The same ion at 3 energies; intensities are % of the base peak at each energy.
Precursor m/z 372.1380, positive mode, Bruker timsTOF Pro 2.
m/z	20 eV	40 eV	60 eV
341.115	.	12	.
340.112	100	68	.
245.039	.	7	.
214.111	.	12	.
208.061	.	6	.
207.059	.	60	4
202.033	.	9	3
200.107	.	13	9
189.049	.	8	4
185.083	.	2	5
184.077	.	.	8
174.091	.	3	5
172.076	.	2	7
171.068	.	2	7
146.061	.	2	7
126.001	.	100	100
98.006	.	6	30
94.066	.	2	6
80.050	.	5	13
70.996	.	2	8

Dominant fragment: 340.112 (C18H18N3O2S+) at low energy, 126.001 (C5H4NOS+) at high energy.
Question: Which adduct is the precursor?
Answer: [M+H]+
Question: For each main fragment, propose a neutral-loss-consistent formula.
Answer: 340.112 C18H18N3O2S+, 214.111 C13H14N2O+, 207.059 C10H11N2OS+, 200.107 C13H14NO+, 126.001 C5H4NOS+, 98.006 C4H4NS+, 80.050 C5H6N+
Question: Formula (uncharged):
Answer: C19H21N3O3S
Question: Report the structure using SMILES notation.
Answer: COCc1ncsc1C(=O)N1CCC(c2nc3cccc(C)c3o2)CC1
